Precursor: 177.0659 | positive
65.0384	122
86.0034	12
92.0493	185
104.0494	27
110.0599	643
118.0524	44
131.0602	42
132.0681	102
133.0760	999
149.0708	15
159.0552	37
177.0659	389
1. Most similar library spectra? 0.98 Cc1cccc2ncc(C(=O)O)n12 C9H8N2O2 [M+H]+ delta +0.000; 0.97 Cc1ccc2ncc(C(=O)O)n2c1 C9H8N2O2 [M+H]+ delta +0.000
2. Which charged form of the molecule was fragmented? [M+H]+
3. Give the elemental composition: C9H8N2O2
4. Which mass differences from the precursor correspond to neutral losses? H2O (water) to 159.0552; CO2 (carbon dioxide) to 133.0760; CH2O2 (formic acid (or H2O + CO)) to 131.0602
5. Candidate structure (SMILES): n1cc(C(=O)O)n2ccc(C)cc12
6. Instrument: Orbitrap ID-X
7. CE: NCE 45%
